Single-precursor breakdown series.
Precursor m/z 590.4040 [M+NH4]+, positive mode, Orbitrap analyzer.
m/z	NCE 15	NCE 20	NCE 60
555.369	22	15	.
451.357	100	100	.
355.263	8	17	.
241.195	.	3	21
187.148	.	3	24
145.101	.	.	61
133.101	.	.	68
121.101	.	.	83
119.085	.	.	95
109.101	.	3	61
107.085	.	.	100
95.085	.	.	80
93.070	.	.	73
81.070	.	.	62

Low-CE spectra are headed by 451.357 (C31H47O2+); high-CE spectra are headed by 107.085 (C8H11+).
- Empirical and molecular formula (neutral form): C34H52O7
- Identify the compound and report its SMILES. C=C(CCC(C)C1CCC2(C)C3=C(CC(O)C12C)C1(C)CCC(OC(=O)CC(=O)O)C(C)(C)C1CC3)C(C)C(=O)O
